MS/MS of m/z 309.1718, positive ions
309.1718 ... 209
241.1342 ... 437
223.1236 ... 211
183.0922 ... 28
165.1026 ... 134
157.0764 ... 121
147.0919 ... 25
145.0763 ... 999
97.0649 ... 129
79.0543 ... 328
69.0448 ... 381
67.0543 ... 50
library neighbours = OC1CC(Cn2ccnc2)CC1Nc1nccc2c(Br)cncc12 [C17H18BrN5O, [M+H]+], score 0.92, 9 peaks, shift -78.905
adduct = [M+H]+
candidate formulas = C18H20N4O (+2.6 ppm), C8H18F2N10O (+3.9 ppm), C14H28O5S (-4.0 ppm); 14 CHNOPSFCl formulas within 5 ppm
formula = C18H20N4O
fragments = 241.1342 C15H17N2O+, 223.1236 C15H15N2+, 145.0763 C9H9N2+, 79.0543 C6H7+, 69.0448 C3H5N2+
smiles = OC1CC(Cn2cccn2)CC1Nc1ccnc2ccccc12
instrument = Orbitrap ID-X
collision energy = 45% (normalized)
